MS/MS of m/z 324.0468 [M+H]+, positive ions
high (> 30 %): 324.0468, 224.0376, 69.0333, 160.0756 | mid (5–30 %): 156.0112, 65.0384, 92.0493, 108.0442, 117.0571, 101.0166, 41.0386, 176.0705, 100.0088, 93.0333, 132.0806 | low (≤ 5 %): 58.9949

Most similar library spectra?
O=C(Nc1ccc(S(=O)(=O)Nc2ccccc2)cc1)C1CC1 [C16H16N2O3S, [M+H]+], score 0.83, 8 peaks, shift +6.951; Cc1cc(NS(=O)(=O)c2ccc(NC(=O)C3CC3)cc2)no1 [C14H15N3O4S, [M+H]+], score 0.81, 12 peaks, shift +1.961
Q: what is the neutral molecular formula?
C13H13N3O3S2
MS2 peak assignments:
224.0376 C10H10NO3S+, 160.0756 C10H10NO+, 69.0333 C4H5O+
Identify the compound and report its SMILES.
O=C(Nc1ccc(S(=O)(=O)Nc2nccs2)cc1)C1CC1
Which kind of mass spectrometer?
Orbitrap ID-X, MSn scans merged into one pseudo-MS2
Which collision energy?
stepped or merged NCE 20/30/40/60
